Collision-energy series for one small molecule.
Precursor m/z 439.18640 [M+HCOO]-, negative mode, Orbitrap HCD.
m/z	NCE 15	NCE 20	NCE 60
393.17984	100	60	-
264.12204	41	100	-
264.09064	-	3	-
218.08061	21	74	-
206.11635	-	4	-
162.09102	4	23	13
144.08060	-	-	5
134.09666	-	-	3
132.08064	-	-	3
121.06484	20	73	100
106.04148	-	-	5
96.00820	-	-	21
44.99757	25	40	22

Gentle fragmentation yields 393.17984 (C23H25N2O4-) as the main ion, while stronger fragmentation makes 121.06484 (C8H9O-) the main ion.
- Can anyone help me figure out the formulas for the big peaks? 393.17984 C23H25N2O4-; 264.12204 C14H18NO4-; 218.08061 C12H12NO3-; 162.09102 C10H12NO-; 121.06484 C8H9O-; 44.99757 CHO2-
- Provide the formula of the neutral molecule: C23H26N2O4
- Any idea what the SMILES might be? CCOC(=O)C(Cc1c[nH]c2ccccc12)NC(=O)COc1ccc(CC)cc1
